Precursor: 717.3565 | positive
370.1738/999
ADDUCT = [2M+Na]+
FORMULA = C18H25N3O4
INSTRUMENT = Bruker timsTOF Pro 2
COLLISION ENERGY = 60 eV
CCS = 259.4
